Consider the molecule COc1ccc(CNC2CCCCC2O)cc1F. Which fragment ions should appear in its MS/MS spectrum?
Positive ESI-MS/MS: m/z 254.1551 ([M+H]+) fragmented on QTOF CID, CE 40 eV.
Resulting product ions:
139.0558 ... 100 C8H8FO+; 124.0323 ... 2 C7H5FO+; 109.0454 ... 3 C7H6F+; 105.0339 ... 10 C7H5O+; 96.0374 ... 3 C6H5F+; 91.0546 ... 2 C7H7+; 77.0391 ... 10 C6H5+
Collision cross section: 161.9
